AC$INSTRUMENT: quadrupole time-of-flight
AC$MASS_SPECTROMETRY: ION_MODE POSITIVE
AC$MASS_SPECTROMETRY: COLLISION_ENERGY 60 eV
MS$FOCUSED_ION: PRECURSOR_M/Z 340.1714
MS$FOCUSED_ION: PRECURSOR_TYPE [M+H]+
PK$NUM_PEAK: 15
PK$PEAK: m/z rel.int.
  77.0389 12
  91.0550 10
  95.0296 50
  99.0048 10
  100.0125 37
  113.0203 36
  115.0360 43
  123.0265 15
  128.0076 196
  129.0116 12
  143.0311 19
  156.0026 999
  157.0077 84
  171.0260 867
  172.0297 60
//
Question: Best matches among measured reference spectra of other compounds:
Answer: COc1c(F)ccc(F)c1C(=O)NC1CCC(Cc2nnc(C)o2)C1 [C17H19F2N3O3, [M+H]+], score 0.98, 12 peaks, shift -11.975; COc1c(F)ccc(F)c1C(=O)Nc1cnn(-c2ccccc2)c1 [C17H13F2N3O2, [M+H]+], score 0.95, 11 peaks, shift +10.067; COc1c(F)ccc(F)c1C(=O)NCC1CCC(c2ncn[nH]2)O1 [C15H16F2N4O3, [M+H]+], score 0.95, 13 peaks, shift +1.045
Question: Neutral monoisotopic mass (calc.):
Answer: 339.1646
Question: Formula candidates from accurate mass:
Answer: C18H23F2NO3 (-1.4 ppm), C14H30NO4PS (+2.4 ppm), C13H21N7O4 (-4.1 ppm), C11H26FN7S2 (-10.0 ppm); 38 CHNOPSFCl formulas within 10 ppm
Question: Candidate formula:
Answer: C18H23F2NO3
Question: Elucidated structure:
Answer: COc1c(F)ccc(F)c1C(=O)N1CCC2(CCC(O)CC2)CC1
Question: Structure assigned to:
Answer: 3-(3,6-difluoro-2-methoxybenzoyl)-3-azaspiro[5.5]undecan-9-ol
